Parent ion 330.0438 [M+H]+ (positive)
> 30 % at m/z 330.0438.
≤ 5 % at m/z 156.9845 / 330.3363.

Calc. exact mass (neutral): 329.0367. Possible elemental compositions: C16H9ClFN3O2 (-0.6 ppm), C13H13Cl2F4N (+1.2 ppm), C10H10F3NO8 (+2.0 ppm), C11H12ClF4N3S (-3.5 ppm), C10H13F2NO7S (-4.7 ppm); 41 CHNOPSFCl formulas within 5 ppm. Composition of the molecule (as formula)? C16H9ClFN3O2. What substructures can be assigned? benzene ring; aryl fluoride; aryl chloride. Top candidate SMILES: Cc1nc2cc(-c3noc(-c4c(F)cccc4Cl)n3)ccc2o1. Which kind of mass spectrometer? Orbitrap ID-X. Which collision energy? NCE 20%.
